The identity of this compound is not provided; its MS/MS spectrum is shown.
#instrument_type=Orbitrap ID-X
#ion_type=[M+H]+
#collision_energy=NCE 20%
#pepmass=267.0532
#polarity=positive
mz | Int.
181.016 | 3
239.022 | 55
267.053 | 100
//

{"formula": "C12H11ClN2O3", "groups": "ester; benzene ring; pyrimidine; aryl chloride", "smiles": "CCOC(=O)Cn1cnc2cc(Cl)ccc2c1=O"}
